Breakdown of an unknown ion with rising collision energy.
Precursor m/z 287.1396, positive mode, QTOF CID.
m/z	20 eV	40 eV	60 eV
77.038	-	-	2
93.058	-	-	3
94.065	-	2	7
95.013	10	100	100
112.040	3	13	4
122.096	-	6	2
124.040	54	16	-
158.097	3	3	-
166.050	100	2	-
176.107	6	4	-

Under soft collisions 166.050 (C8H8NO3+) leads; under hard collisions 95.013 (C5H3O2+) leads.
State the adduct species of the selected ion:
[M+H]+
Major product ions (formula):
166.050 C8H8NO3+; 124.040 C6H6NO2+; 112.040 C5H6NO2+; 95.013 C5H3O2+
Formula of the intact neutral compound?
C16H18N2O3
Structural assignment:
CCc1cccc(NC(=O)CCNC(=O)c2ccco2)c1
Identity:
N-(3-ethylphenyl)-3-[(furan-2-yl)formamido]propanamide
